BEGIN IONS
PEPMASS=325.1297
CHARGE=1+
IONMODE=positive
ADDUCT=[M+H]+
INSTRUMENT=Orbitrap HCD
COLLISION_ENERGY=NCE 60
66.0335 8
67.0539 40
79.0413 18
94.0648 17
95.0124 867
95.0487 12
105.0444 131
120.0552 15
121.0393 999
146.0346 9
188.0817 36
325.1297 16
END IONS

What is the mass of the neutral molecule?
324.1222
Formula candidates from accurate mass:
C17H16N4O3 (+0.6 ppm), C9H17F5N4O3 (+1.1 ppm), C11H17N8O2P (+3.7 ppm), C15H21N2O4P (-4.5 ppm); 25 CHNOPSFCl formulas within 5 ppm
Top-ranked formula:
C17H16N4O3
Fragment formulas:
188.0817 C10H10N3O+, 121.0393 C6H5N2O+, 105.0444 C6H5N2+, 95.0124 C5H3O2+, 67.0539 C5H7+
Which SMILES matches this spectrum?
o1cccc1C(=O)N1CCCC(c2nc(-c3ccncc3)no2)C1
